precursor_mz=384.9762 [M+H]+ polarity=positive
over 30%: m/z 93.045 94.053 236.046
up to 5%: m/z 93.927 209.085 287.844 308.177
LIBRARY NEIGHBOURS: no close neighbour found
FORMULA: C13H10BrFN4O2S
FRAGMENTS: 94.053 C5H6N2+, 93.045 C5H5N2+
SMILES: CN(Cc1cnccn1)S(=O)(=O)c1cc(Br)c(C#N)cc1F
INSTRUMENT: Bruker timsTOF Pro 2
COLLISION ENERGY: 60 eV
CCS: 178.4
